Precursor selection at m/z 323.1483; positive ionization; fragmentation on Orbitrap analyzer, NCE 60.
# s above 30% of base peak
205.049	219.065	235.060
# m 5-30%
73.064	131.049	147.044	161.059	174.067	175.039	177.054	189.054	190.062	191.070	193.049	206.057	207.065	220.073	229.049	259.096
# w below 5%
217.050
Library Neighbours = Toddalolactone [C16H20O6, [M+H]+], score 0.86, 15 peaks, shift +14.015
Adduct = [M+H]+
Neutral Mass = 322.1416
Candidate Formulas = C11H23FN6S2 (+0.2 ppm), C17H22O6 (-1.9 ppm), C14H14N10 (+2.3 ppm); 18 CHNOPSFCl formulas within 5 ppm
Formula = C17H22O6
Rdbe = 7
Class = Phenylpropanoids and polyketides / Coumarins and derivatives
Np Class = Shikimates and Phenylpropanoids; Coumarins
Smiles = c1cc(=O)oc2cc(OC)c(CC(O)C(C)(C)OC)c(OC)c12
Name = 6-[(2S)-2-hydroxy-3-methoxy-3-methylbutyl]-5,7-dimethoxychromen-2-one
Reported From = Toddalia asiatica
